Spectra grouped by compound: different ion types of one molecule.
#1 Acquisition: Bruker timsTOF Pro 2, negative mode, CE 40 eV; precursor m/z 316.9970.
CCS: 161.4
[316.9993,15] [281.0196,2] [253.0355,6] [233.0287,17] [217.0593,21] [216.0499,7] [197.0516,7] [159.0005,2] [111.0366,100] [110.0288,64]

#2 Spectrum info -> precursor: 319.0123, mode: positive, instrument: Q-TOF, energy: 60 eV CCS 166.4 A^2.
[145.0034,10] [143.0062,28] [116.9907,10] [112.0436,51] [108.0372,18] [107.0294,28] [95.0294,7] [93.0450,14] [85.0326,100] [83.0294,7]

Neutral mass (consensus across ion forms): 318.0043 from 316.9970 as [M-H]-; 318.0050 from 319.0123 as [M+H]+
{"formula": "C12H9ClF2N2O2S", "fragments": "from the [M-H]- precursor, 111.0366 C5H4FN2-", "smiles": "Cc1cc(S(=O)(=O)Nc2ccncc2F)c(Cl)cc1F"}
